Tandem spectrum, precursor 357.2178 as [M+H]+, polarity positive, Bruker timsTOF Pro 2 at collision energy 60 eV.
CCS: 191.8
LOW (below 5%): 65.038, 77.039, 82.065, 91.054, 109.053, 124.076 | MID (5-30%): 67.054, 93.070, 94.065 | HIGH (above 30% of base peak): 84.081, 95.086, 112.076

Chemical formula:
C21H28N2O3
Resolved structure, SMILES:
COc1ccccc1NC(=O)C1CCN(C(=O)C2CC3CCC2C3)CC1
